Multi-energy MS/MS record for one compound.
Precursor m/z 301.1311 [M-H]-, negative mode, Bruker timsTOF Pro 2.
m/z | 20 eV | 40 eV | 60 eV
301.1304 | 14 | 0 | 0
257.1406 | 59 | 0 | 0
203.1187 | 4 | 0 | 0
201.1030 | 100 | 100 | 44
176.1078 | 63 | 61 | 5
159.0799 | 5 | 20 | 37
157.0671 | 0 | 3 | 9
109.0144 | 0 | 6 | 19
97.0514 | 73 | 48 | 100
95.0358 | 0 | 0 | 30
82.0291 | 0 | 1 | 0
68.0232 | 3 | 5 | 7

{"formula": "C15H18N4O3", "smiles": "Cc1ccc(CCC(=O)Nc2ncn(CC(=O)O)n2)c(C)c1"}
